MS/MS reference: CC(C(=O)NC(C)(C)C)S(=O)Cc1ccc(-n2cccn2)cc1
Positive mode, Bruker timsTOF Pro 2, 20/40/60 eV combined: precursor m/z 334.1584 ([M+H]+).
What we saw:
90.047:24 103.055:46 127.055:28 128.063:65 130.065:81 157.076:999
